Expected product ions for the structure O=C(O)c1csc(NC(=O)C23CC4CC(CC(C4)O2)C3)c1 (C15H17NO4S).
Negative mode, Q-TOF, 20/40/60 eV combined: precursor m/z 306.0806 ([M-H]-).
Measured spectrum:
1) 80.9808;3% C4HS-
2) 180.1031;3% C10H14NO2-
3) 197.0640;3%
4) 204.1035;13%
5) 228.1035;16%
6) 262.0913;100% C14H16NO2S-
7) 306.0815;52% C15H16NO4S-
Collision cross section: 175.1
